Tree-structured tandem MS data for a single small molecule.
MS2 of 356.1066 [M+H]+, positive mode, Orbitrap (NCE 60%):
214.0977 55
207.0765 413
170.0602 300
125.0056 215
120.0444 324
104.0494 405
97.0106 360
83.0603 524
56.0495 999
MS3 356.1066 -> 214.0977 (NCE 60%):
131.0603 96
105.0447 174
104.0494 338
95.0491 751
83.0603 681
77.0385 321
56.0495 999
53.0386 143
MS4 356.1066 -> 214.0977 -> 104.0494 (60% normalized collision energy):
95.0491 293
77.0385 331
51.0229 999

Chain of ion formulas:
C18H18N3O3S+ -(C6H6O2S)-> C12H12N3O+
Formula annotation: C18H17N3O3S. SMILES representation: Cc1c(N2C(=O)CSC2c2ccco2)c(=O)n(-c2ccccc2)n1C.
